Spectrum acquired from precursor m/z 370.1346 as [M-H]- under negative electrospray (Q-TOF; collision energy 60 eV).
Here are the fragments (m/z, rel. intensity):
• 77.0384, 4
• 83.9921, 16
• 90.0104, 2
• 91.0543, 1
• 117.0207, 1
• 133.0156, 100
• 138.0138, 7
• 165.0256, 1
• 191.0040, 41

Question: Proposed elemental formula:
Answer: C18H21N5O2S
Question: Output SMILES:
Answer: CCC(O)CN(Cc1ccccc1)C(=O)Nc1c[nH]nc1-c1nccs1
Question: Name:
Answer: 1-benzyl-1-(2-hydroxybutyl)-3-[3-(1,3-thiazol-2-yl)-1H-pyrazol-4-yl]urea
